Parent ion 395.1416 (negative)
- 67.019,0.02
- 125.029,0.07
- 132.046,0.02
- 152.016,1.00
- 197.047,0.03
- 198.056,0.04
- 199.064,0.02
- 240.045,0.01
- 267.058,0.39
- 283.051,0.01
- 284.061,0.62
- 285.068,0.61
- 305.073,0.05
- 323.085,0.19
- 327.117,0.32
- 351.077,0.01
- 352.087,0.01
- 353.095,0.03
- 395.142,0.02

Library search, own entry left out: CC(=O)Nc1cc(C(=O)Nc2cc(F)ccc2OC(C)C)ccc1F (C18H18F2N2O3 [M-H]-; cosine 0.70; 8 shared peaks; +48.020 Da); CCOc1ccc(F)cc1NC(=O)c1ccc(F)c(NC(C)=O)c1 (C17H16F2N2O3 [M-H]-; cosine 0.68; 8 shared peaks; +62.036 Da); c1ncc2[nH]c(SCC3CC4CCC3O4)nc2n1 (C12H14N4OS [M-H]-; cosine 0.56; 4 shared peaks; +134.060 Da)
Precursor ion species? [M-H]-
Q: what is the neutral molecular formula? C22H21FN2O4
Which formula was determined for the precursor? C22H20FN2O4-
Annotated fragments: 327.117 C18H16FN2O3-; 323.085 C18H12FN2O3-; 305.073 C18H10FN2O2-; 285.068 C15H10FN2O3-; 284.061 C15H9FN2O3-; 267.058 C15H8FN2O2-; 152.016 C7H3FNO2-; 125.029 C6H4FNO-
Which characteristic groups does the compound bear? amide, benzene ring, furan, aryl fluoride
SMILES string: CCCOc1cc(F)ccc1NC(=O)c1ccc(C)c(NC(=O)c2ccco2)c1
Instrument: Bruker timsTOF Pro 2
Collision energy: 40 eV
CCS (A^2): 194.5
